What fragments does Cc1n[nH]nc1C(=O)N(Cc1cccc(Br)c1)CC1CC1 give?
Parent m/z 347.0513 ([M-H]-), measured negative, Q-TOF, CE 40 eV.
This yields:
65.9992/0.12
78.9198/1.00
82.0413/0.04
109.0281/0.22
125.0711/0.04
212.0720/0.36
276.9870/0.08
347.0520/0.58
CCS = 178.9
